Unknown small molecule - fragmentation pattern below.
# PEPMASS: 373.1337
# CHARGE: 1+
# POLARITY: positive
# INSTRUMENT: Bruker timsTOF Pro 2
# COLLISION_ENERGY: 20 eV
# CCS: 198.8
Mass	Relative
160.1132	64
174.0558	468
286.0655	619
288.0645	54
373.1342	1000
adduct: [M+H]+
formula: C18H20N4O3S
smiles: O=C1CCc2cc(C(=O)Nc3nc(CN4CCOCC4)cs3)ccc2N1
